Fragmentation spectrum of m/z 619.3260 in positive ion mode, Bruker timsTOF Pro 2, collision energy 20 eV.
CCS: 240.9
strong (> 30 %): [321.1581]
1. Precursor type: [2M+Na]+
2. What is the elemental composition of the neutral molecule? C18H22N2O2
3. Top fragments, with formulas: 321.1581 C18H22N2NaO2+
